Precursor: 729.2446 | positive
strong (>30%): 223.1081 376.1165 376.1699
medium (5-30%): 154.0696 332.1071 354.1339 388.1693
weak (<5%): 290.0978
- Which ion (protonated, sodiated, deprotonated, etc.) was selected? [2M+Na]+
- Enter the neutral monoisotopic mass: 353.1263
- Which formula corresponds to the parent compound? C20H19NO5
- Propose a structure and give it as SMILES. COC(=O)c1cccc2c1CCCN2C(=O)c1ccc2c(c1)OCCO2
- Instrument: Bruker timsTOF Pro 2
- Energy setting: 40 eV
- CCS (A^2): 268.8
